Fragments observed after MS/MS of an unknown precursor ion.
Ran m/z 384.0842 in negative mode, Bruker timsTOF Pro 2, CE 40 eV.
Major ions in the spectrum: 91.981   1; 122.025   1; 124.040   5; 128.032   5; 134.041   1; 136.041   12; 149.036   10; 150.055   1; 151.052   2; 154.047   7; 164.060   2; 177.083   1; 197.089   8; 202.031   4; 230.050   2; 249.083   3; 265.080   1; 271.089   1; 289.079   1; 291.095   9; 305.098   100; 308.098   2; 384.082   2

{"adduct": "[M-H]-", "formula": "C16H17F2N3O4S", "smiles": "CNS(=O)(=O)c1ccc(C(=O)N2CCN(c3cc(F)ccc3F)CC2)o1", "name": "5-[4-(2,5-difluorophenyl)piperazine-1-carbonyl]-N-methylfuran-2-sulfonamide"}
